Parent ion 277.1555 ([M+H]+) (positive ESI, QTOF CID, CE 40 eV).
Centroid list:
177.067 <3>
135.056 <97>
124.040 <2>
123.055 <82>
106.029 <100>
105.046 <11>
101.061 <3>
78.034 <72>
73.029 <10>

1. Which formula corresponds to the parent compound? C15H20N2O3
2. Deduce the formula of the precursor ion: C15H21N2O3+
3. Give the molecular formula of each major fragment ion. 135.056 C7H7N2O+, 123.055 C6H7N2O+, 106.029 C6H4NO+, 105.046 C6H5N2+, 78.034 C5H4N+
4. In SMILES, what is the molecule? CCOC(=O)CCN(CC1CC1)C(=O)c1ccccn1
5. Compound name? ethyl 3-[N-(cyclopropylmethyl)-1-(pyridin-2-yl)formamido]propanoate
